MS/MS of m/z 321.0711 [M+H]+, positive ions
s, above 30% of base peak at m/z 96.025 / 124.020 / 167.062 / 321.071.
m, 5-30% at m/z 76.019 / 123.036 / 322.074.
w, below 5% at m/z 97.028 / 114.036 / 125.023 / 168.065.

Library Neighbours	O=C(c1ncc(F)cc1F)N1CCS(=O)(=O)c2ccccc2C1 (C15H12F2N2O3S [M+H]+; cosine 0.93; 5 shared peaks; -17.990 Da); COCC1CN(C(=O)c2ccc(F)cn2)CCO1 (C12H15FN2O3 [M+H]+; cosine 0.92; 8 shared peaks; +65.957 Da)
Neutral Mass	320.0631
Formula	C15H13FN2O3S
Smiles	O=C(c1ccc(F)cn1)N1CCS(=O)(=O)c2ccccc2C1
Instrument	Bruker timsTOF Pro 2
Collision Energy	20/40/60 eV combined
Ccs	165.4
